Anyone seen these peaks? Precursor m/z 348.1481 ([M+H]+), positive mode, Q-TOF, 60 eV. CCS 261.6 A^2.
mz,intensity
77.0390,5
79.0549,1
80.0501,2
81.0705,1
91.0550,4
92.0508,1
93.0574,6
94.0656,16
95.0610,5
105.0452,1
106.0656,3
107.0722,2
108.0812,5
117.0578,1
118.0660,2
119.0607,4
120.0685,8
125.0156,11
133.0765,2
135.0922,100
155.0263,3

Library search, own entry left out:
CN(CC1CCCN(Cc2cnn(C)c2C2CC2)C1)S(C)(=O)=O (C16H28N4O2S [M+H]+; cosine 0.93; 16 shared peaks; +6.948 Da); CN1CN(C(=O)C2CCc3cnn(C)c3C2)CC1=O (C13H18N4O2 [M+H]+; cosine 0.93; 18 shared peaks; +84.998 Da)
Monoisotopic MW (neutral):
347.1401
Possible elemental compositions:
C15H23ClFN3O3 (-1.1 ppm), C18H22ClN3O2 (+2.2 ppm), C14H20F3N5S (+4.8 ppm), C11H24F3N5S2 (-4.9 ppm), C12H22F4N3O2P (+6.5 ppm); 66 CHNOPSFCl formulas within 10 ppm
Anyone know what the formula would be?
C18H22ClN3O2
Note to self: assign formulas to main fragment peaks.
135.0922 C8H11N2+, 125.0156 C7H6Cl+, 94.0656 C6H8N+
What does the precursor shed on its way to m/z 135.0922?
C10H12ClNO2
Moieties:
amide, methoxy, benzene ring, pyrazole, aryl chloride
Please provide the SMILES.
COc1cccc(Cl)c1CC(=O)N(C)C1CCCc2c1cnn2C
